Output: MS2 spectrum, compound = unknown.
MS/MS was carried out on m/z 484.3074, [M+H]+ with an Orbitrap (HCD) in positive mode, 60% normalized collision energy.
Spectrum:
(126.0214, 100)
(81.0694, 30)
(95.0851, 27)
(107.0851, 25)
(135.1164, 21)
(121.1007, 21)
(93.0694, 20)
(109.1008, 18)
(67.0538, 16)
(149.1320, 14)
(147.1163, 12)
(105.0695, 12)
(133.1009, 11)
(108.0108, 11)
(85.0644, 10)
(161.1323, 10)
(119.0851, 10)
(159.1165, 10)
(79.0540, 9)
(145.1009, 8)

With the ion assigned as [M+H]+, the free molecule has mass 484.3074 - 1.0073 = 483.3001.
Elemental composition C26H45NO5S (-3.6 ppm, RDBE 5), picked from 36 formulas within 5 ppm.
Fragment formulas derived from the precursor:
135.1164 C10H15+, loss of C16H31NO5S
126.0214 C2H8NO3S+, loss of C24H38O2
121.1007 C9H13+, loss of C17H33NO5S
107.0851 C8H11+, loss of C18H35NO5S
95.0851 C7H11+, loss of C19H35NO5S
93.0694 C7H9+, loss of C19H37NO5S
81.0694 C6H9+, loss of C20H37NO5S
Substructures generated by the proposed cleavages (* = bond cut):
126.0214 *NCCS(=O)(=O)O
NP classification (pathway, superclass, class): Terpenoids; Steroids
Assigned: Taurolithocholic acid / C26H45NO5S / CC(CCC(=O)NCCS(=O)(=O)O)C1CCC2C3CCC4CC(O)CCC4(C)C3CCC12C
